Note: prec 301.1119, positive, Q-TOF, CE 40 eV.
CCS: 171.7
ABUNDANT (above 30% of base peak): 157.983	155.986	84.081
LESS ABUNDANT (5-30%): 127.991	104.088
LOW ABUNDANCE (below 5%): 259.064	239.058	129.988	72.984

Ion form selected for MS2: [M+H]+. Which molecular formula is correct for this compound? C14H18ClFN2O2. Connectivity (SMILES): CC(C)Oc1ncc(C(=O)N2CCCC(F)C2)cc1Cl.
